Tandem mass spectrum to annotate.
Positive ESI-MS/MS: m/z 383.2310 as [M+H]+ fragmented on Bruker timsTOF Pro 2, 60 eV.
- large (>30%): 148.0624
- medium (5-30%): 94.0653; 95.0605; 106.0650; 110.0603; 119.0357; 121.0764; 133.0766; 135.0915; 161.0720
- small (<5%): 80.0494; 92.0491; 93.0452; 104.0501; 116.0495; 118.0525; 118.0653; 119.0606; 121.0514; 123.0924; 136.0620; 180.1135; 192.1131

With [M+H]+ as the ion type, we get M = 383.2310 - 1.0073 = 382.2237.
formula_candidates=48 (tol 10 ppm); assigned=C19H26N8O; error=+2.0 ppm; rdbe=11
Interpretation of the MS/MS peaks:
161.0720 C9H9N2O+, loss of C10H18N6
148.0624 C6H6N5+, loss of C13H21N3O
135.0915 C8H11N2+, loss of C11H16N6O
133.0766 C8H9N2+, loss of C11H18N6O
121.0764 C7H9N2+, loss of C12H18N6O
119.0357 C5H3N4+, loss of C14H24N4O
95.0605 C5H7N2+, loss of C14H20N6O
The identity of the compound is n1cnc(NCC2CC(=O)N(C)C2c2cnn(C)c2)c2cnn(C(C)(C)C)c12, formula C19H26N8O.
